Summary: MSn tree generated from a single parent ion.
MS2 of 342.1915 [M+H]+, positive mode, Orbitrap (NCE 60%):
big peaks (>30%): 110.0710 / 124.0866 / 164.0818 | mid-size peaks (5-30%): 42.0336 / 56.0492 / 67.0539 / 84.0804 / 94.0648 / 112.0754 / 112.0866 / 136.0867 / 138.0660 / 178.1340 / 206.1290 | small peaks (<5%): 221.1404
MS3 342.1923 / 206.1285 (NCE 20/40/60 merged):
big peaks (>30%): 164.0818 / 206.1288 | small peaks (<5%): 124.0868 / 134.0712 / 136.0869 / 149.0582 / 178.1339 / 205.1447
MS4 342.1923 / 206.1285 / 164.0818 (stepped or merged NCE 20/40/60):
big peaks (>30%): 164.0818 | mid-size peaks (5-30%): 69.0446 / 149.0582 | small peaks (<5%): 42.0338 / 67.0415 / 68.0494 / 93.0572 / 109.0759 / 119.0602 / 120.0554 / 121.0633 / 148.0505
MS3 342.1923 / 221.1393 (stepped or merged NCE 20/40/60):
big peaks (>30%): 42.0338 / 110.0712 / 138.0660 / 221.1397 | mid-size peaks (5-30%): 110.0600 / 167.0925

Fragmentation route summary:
C18H24N5O2+, minus C7H8N2O gives C11H16N3O+, minus C3H6 gives C8H10N3O+
C18H24N5O2+, minus C7H7NO gives C11H17N4O+
Which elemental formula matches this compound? C18H23N5O2
Output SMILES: CN(C(=O)C1CCCN(C(=O)Nc2ccccc2)C1)c1cnn(C)c1
What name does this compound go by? N3-methyl-N3-(1-methyl-1H-pyrazol-4-yl)-N1-phenylpiperidine-1,3-dicarboxamide
